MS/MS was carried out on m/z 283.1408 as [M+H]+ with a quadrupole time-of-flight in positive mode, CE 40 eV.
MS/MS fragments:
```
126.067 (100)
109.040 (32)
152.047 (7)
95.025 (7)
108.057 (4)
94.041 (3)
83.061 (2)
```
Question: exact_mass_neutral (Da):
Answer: 282.1328
Question: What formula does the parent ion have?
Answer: C12H19N4O4+
Question: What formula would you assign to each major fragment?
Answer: 152.047 C6H6N3O2+; 126.067 C5H8N3O+; 109.040 C5H5N2O+; 108.057 C5H6N3+; 95.025 C4H3N2O+
Question: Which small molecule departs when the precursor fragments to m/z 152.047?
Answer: C6H13NO2
Question: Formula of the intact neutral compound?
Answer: C12H18N4O4
Question: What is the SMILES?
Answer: N(C(=O)NCC1(O)CCOCC1)c1ccnc(OC)n1
